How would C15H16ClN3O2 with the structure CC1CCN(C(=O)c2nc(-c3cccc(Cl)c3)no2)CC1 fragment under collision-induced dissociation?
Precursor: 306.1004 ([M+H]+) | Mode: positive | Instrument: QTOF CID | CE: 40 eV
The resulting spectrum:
major (over 30%): 83.0855, 126.0920
moderate (5 to 30%): 69.0695, 83.0491, 84.0807, 97.0648, 98.0964
minor (up to 5%): 79.0538, 81.0699, 110.9997, 179.0006
